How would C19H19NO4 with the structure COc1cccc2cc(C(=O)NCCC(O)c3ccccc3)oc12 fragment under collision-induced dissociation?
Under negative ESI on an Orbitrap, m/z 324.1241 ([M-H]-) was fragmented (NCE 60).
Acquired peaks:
strong (>30%): 41.998 [CNO-] 119.050 [C8H7O-] 132.021 [C8H4O2-]
medium (5-30%): 44.014 [CH2NO-] 104.026 [C7H4O-] 147.044 [C9H7O2-]
weak (<5%): 41.003 [C2HO-] 117.034 [C8H5O-]
